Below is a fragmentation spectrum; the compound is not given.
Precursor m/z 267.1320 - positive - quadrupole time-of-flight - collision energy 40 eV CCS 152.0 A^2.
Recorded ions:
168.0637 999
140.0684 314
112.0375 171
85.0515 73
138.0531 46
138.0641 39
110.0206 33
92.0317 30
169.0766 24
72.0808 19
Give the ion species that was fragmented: [M+H-H2O]+
Write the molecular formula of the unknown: C11H19F3N2O3
Give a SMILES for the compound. CC(C)(O)CNC(=O)C1COCCN1CC(F)(F)F
